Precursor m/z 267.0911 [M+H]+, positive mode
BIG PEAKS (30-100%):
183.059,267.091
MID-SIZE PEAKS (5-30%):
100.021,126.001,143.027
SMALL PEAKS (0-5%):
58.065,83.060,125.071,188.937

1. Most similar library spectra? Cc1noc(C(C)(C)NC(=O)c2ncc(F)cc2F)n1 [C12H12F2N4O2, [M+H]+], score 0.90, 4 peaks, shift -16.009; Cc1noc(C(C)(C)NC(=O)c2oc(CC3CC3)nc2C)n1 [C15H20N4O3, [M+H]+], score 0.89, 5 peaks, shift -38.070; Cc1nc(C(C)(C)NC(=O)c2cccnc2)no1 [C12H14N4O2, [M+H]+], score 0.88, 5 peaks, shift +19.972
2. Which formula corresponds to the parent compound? C11H14N4O2S
3. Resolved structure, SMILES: Cc1nc(C(C)(C)NC(=O)c2scnc2C)no1
4. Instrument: Orbitrap ID-X
5. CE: 20% (normalized)
